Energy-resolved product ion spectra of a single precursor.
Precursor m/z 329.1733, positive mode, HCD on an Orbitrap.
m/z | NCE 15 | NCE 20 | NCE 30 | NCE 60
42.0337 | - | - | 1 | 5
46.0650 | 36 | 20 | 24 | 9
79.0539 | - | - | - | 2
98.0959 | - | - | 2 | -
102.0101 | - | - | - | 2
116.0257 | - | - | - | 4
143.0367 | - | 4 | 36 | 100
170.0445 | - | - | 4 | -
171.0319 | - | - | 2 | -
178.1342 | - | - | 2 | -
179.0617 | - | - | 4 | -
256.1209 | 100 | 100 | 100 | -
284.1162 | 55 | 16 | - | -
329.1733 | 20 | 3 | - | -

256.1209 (C12H19ClN3O+) is most intense at low collision energy but is overtaken by 143.0367 (C6H8ClN2+) at high collision energy.
1. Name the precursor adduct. [M+H]+
2. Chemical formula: C15H25ClN4O2
3. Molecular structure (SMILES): Cc1nn(CC(=O)NC(CC(C)C)C(=O)N(C)C)c(C)c1Cl
